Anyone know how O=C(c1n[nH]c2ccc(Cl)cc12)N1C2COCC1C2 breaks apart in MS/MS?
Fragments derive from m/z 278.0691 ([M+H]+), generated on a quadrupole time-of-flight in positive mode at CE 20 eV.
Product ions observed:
# major
278.070 [C13H13ClN3O2+],179.001 [C8H4ClN2O+],100.076 [C5H10NO+]
# moderate
82.065 [C5H8N+],83.049 [C5H7O+],193.053,178.017 [C8H5ClN3+]
# minor
260.057 [C13H11ClN3O+],196.027 [C8H7ClN3O+],101.060,234.042 [C11H9ClN3O+]
CCS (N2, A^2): 160.1
